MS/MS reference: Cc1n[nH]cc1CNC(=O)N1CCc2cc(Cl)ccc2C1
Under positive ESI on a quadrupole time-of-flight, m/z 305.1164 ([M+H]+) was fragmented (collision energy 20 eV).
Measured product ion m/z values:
83.0612 <53>  95.0611 <28>  138.0671 <31>  166.0430 <7>  168.0584 <10>  194.0372 <53>  211.0642 <7>  223.0636 <13>  305.1173 <100>
Collision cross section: 174.7
